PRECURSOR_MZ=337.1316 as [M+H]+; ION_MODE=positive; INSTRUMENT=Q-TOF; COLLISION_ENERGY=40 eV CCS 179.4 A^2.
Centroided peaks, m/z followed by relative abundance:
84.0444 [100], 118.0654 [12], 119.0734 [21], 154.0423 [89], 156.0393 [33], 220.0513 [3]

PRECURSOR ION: C17H22ClN2O3+
FRAGMENTS: 154.0423 C8H9ClN+; 119.0734 C8H9N+; 84.0444 C4H6NO+
FORMULA: C17H21ClN2O3
GROUPS: amide, lactam, benzene ring, morpholine, aryl chloride
SMILES: CC1(C)COC(c2cccc(Cl)c2)CN1C(=O)C1CCC(=O)N1
